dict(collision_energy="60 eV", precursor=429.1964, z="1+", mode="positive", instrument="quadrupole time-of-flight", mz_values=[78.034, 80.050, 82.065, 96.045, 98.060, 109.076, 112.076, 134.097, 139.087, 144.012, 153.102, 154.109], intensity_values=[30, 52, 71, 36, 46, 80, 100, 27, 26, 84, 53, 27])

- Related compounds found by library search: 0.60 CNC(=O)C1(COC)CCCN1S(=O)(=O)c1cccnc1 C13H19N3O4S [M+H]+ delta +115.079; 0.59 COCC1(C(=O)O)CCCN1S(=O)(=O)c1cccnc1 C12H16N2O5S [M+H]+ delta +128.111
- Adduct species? [M+H]+
- Mass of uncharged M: 428.1882
- Composition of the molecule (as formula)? C22H28N4O3S
- Resolved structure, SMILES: O=C(NCCN1CCc2ccccc2C1)C1CCN(S(=O)(=O)c2cccnc2)CC1
- What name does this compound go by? 1-(pyridine-3-sulfonyl)-N-[2-(1,2,3,4-tetrahydroisoquinolin-2-yl)ethyl]piperidine-4-carboxamide
